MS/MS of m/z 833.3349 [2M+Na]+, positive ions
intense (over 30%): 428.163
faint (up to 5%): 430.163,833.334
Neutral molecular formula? C20H27N3O4S
What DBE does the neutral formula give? 9
MS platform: Bruker timsTOF Pro 2
CE: 20 eV
Collision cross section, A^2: 273.3
